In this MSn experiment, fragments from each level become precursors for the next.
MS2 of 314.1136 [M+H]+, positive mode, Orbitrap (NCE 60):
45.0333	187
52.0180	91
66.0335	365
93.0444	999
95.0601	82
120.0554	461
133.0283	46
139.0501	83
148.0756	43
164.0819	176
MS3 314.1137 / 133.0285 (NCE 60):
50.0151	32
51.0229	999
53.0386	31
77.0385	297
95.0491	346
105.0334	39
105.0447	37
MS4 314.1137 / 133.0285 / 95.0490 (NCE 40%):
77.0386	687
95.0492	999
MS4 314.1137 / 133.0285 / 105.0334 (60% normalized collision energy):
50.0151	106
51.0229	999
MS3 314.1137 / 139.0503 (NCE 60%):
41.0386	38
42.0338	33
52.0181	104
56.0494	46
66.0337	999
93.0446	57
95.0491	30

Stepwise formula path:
C16H16N3O4+, minus C8H11N3O2 gives C8H5O2+, minus CO gives C7H5O+
What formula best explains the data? C16H15N3O4
Common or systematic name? 4-(6-methylpyrimidine-4-carbonyl)-2,3,4,5-tetrahydro-1,4-benzoxazepine-5-carboxylic acid
Which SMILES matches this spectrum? Cc1cc(C(=O)N2CCOc3ccccc3C2C(=O)O)ncn1
